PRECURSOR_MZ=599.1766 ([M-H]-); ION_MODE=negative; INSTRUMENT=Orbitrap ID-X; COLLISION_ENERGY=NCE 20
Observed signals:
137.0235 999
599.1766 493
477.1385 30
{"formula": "C30H32O13", "class": "Prenol lipids", "np_class": "Terpenoids / Monoterpenoids / Pinane monoterpenoids", "smiles": "CC12CC3(O)OC(O1)C1(COC(=O)c4ccc(O)cc4)C3CC21OC1OC(COC(=O)c2ccccc2)C(O)C(O)C1O", "name": "Benzoyloxypaeoniflorin"}
